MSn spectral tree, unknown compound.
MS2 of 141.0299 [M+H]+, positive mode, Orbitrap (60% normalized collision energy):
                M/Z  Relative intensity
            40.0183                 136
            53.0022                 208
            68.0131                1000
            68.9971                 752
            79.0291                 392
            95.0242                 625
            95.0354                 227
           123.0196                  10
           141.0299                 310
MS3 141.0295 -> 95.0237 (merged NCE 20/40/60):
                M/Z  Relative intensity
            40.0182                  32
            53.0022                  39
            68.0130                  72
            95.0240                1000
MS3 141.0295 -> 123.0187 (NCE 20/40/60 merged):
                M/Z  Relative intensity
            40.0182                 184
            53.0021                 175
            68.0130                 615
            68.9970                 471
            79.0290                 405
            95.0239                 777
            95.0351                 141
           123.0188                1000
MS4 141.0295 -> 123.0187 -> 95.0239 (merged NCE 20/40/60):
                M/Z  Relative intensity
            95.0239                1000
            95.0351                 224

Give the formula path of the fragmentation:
C5H5N2O3+ -(CH2O2)-> C4H3N2O+
C5H5N2O3+ -(H2O)-> C5H3N2O2+ -(CO)-> C4H3N2O+
1. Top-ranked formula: C5H4N2O3
2. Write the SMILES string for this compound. O=C(O)c1c[nH]ncc1=O
